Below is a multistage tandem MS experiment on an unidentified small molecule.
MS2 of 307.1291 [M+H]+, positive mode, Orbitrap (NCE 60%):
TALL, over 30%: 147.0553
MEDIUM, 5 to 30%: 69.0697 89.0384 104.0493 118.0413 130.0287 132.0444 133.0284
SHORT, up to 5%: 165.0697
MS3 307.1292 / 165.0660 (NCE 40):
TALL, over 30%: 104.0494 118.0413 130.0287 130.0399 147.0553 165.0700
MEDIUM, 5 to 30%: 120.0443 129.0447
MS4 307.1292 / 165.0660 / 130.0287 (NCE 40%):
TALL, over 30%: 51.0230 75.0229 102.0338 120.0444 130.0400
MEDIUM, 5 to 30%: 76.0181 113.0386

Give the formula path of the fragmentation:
C15H19N2O5+, minus C7H10O3 gives C8H9N2O2+, minus H5NO gives C8H4NO+
formula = C15H18N2O5
name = IDE1
smiles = O=C(O)CCCCCC(=O)NN=Cc1ccccc1C(=O)O
